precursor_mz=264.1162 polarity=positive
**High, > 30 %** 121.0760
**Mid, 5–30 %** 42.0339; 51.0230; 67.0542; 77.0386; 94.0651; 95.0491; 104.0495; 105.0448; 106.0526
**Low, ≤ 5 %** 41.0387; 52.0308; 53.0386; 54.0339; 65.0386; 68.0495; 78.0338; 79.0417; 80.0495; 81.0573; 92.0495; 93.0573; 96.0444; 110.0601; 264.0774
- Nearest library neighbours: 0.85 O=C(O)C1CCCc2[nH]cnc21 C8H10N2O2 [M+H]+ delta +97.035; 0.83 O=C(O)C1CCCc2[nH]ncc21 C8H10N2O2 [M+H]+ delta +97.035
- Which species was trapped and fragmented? [M]+
- Identify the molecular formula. C13H18N3OS+
- Identify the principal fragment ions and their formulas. 121.0760 C7H9N2+, 94.0651 C6H8N+, 77.0386 C6H5+
- Top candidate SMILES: Cc1ccc(C[n+]2csc(CCO)c2C)c(N)n1
- MS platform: Orbitrap ID-X, MSn scans merged into one pseudo-MS2
- Which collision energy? stepped or merged NCE 15/20/40/60
